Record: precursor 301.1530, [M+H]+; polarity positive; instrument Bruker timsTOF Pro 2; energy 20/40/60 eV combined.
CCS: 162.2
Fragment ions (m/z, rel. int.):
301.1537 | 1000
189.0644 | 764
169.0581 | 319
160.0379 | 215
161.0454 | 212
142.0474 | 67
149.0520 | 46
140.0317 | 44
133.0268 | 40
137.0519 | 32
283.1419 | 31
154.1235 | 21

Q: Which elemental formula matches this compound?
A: C15H19F3N2O
Q: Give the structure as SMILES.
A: OC1CCN(Cc2ncccc2C(F)(F)F)C12CCCC2
